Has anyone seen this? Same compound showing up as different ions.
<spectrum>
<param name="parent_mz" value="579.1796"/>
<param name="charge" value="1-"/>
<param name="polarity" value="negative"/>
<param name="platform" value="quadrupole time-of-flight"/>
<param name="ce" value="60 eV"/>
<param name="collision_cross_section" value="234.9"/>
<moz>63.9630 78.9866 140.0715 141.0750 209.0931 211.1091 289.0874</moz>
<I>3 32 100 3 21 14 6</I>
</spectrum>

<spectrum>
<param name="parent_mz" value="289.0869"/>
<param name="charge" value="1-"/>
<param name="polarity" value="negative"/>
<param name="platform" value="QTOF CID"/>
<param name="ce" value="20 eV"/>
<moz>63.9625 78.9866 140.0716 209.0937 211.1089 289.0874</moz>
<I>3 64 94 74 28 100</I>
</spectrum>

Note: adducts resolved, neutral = 290.0934 from 579.1796 as [2M-H]-; 290.0942 from 289.0869 as [M-H]-.
Q: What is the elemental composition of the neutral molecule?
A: C11H18N2O5S
Q: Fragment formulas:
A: from the [M-H]- precursor, 211.1089 C10H15N2O3-; 209.0937 C10H13N2O3-; 140.0716 C7H10NO2-; 78.9866 CH3O2S-
Q: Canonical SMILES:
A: CS(=O)(=O)N(C)CC(=O)N1C2CCC1C(C(=O)O)C2
Q: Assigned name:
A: 7-[2-(N-methylmethanesulfonamido)acetyl]-7-azabicyclo[2.2.1]heptane-2-carboxylic acid
